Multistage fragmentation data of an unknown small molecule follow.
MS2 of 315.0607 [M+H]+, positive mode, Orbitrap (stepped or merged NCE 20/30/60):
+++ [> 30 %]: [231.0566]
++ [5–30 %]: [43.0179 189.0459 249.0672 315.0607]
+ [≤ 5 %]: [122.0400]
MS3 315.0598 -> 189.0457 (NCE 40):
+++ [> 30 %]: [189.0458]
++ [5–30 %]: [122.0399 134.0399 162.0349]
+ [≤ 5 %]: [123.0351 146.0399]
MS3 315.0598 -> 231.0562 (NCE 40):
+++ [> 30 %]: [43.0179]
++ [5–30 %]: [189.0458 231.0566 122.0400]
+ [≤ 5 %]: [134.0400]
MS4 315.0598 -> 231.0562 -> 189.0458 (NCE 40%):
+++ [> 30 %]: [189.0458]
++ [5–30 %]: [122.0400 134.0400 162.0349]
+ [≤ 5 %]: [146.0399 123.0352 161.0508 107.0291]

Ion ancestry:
C16H12FN2O2S+ -(C6H6OS)-> C10H6FN2O+
C16H12FN2O2S+ -(C4H4S)-> C12H8FN2O2+ -(C2H2O)-> C10H6FN2O+
Formula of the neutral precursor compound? C16H11FN2O2S. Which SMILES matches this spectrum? CC(=O)c1nn(-c2ccc(F)cc2)cc1C(=O)c1cccs1.
